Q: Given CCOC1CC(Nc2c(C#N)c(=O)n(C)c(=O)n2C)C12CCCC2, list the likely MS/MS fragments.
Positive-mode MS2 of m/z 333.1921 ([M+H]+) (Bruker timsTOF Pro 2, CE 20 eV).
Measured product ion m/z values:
79.055 307
85.065 35
97.101 33
107.086 489
109.101 27
125.097 78
153.128 244
181.073 346
207.088 38
270.124 25
287.151 282
333.192 999
CCS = 179.8
